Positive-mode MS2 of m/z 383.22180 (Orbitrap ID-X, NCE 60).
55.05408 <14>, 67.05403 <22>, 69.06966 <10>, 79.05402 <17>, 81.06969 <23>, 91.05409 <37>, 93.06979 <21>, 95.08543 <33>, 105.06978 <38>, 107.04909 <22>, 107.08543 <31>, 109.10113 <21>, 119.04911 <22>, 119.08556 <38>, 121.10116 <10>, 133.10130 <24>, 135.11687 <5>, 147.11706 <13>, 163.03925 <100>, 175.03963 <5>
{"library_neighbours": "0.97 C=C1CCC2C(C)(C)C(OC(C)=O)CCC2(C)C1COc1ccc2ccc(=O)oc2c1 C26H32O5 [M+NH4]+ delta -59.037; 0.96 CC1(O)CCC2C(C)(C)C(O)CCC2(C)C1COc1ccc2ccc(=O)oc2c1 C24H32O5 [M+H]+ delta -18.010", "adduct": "[M+H]+", "neutral_mass": "382.2144", "formula": "C24H30O4", "fragments": "163.03925 C9H7O3+; 119.08556 C9H11+; 105.06978 C8H9+; 95.08543 C7H11+; 91.05409 C7H7+", "class": "Phenylpropanoids and polyketides / Coumarins and derivatives", "name": "Gummosin", "smiles": "C=C1CCC2C(C)(C)C(O)CCC2(C)C1COc1ccc2ccc(=O)oc2c1"}
